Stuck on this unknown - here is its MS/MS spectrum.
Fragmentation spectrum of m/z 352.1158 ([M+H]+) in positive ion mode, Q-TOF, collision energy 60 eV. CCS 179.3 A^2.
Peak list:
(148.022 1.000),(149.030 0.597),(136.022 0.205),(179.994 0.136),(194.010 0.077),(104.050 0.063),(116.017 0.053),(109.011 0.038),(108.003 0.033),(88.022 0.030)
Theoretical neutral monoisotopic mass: 351.1075. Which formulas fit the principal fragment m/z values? 149.030 C8H7NS+; 148.022 C8H6NS+; 136.022 C7H6NS+. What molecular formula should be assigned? C16H21N3O2S2. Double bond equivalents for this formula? 8. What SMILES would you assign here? CC(C)NC(=O)CN(C)C(=O)CSCc1nc2ccccc2s1.
